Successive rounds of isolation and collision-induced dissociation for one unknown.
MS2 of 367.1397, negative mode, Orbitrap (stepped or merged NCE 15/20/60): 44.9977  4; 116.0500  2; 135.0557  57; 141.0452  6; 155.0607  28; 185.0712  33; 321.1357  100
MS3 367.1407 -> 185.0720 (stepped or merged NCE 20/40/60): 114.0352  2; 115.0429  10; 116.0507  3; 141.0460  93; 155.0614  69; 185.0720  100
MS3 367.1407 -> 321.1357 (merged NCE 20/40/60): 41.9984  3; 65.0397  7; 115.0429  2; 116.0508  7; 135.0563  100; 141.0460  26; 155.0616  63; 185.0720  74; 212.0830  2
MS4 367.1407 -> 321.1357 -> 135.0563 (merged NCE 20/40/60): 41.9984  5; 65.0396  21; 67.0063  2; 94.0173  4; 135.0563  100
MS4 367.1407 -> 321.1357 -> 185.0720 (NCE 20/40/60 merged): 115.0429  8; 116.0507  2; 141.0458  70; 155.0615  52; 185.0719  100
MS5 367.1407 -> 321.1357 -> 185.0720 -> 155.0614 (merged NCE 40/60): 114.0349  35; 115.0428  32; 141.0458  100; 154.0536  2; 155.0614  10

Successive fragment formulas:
C19H19N4O4- -(C8H10N2O3)-> C11H9N2O-
C19H19N4O4- -(CH2O2)-> C18H17N4O2- -(C11H10N2O)-> C7H7N2O-
C19H19N4O4- -(CH2O2)-> C18H17N4O2- -(C7H8N2O)-> C11H9N2O- -(CH2O)-> C10H7N2-
ADDUCT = [M+HCOO]-
FORMULA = C18H18N4O2
SMILES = O=C(NCCn1cnc(C2CC2)cc1=O)c1ccc2cc[nH]c2c1
